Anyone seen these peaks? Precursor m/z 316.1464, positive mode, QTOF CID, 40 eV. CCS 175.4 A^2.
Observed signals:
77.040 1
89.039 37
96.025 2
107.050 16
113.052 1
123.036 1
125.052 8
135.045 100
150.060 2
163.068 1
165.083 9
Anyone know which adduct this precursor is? [M+H]+. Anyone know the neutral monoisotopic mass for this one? 315.1383. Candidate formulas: C11H24Cl2FN5 (-0.5 ppm), C9H20ClF2N7O (+1.7 ppm), C17H18FN3O2 (+2.6 ppm); 35 CHNOPSFCl formulas within 10 ppm. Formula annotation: C17H18FN3O2. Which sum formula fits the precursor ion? C17H19FN3O2+. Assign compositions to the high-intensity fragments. 165.083 C9H10FN2+; 135.045 C8H7O2+; 125.052 C6H6FN2+; 107.050 C7H7O+. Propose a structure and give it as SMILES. O=C(NC1CCN(c2ncccc2F)C1)c1cccc(CO)c1.
